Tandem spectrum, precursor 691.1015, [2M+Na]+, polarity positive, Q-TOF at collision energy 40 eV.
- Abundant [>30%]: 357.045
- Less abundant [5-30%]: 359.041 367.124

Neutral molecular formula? C14H14N4O2S2. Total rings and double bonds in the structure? 10.
